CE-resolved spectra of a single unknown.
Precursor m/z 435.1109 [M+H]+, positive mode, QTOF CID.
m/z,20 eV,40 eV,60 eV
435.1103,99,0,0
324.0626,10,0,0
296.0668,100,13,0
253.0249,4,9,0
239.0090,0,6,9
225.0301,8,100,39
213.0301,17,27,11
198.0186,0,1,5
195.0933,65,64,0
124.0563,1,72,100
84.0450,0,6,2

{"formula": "C20H17F3N4O2S", "smiles": "s1cc(-c2cc(F)ccc2F)nc1NC(=O)CN(C)CC(=O)Nc1cccc(F)c1"}
